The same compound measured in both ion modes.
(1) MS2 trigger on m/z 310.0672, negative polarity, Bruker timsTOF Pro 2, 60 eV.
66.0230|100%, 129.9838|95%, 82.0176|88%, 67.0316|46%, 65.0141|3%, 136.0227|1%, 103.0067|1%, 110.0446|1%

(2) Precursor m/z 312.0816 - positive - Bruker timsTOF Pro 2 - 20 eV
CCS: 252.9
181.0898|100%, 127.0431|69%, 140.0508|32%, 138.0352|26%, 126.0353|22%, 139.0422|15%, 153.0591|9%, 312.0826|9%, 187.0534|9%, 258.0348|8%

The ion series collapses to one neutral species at 311.0745 from 310.0672 as [M-H]-, 311.0743 from 312.0816 as [M+H]+.
FORMULA: C13H14FN3O3S
FRAGMENTS: from the [M-H]- precursor, 129.9838 C3H2N2O2S-
SMILES: O=S(=O)(Nc1cc(F)ccc1OCC1CC1)c1cn[nH]c1
